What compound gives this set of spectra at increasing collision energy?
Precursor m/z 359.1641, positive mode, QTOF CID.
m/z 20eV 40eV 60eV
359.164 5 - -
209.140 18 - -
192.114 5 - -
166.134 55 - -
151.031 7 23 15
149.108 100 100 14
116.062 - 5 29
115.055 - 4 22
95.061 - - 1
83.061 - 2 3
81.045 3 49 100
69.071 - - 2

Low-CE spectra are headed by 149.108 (C9H13N2+); high-CE spectra are headed by 81.045 (C4H5N2+).
1. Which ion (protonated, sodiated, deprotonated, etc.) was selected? [M+H]+
2. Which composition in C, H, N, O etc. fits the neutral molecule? C19H23ClN4O
3. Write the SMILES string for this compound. O=C(NCc1ccn(C2CCCC2)n1)NC1CCc2c(Cl)cccc21
